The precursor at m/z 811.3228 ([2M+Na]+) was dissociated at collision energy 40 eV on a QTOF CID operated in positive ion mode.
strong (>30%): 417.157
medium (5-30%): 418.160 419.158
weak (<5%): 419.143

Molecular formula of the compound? C18H26N4O4S.
